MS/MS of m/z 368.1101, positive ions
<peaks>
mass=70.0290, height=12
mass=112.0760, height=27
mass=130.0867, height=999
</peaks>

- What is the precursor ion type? [M+H]+
- Determine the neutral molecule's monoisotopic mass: 367.1024
- Formulas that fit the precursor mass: C11H24F2NO6PS (-0.5 ppm), C16H21N3O3S2 (+1.1 ppm), C12H20F2N5O2PS (-4.1 ppm); 59 CHNOPSFCl formulas within 5 ppm
- What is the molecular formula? C16H21N3O3S2
- Precursor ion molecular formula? C16H22N3O3S2+
- What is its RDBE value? 8
- Resolved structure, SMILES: O=C(CCCSc1nc2sc3c(c2c(=O)[nH]1)CCCC3)NCCO
- Instrument: Orbitrap ID-X
- Which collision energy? NCE 30
